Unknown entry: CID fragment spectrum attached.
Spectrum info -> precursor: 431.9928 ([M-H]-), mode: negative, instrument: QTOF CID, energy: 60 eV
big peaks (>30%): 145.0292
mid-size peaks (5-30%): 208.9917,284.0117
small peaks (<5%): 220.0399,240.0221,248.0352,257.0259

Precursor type [M-H]-; M(neutral) = 431.9928 + 1.0073 = 433.0001 Da.
formula_candidates=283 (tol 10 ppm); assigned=C17H11ClF3NO5S; error=+0.5 ppm; rdbe=11
Fragments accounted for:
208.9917 C9H5O4S-, loss of C8H5ClF3NO
145.0292 C9H5O2-, loss of C8H5ClF3NO3S
Observed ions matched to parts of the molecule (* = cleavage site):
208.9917 *S(=O)(=O)c1ccc2oc(=O)ccc2c1
145.0292 *c1ccc2oc(=O)ccc2c1
With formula C17H11ClF3NO5S, the structure that explains the spectrum is O=c1ccc2cc(S(=O)(=O)Nc3cc(Cl)ccc3OCC(F)(F)F)ccc2o1.
